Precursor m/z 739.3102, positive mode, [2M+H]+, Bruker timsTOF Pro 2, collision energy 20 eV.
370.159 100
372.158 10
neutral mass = 369.1511
formula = C20H23N3O2S
